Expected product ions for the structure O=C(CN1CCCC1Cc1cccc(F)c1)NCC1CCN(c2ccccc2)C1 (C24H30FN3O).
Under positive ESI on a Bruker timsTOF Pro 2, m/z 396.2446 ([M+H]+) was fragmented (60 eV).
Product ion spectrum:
MEDIUM (5 to 30%) at m/z 82.066 83.074 123.061 135.061 158.098 163.093.
TALL (over 30%) at m/z 109.046 192.119.
CCS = 192.6
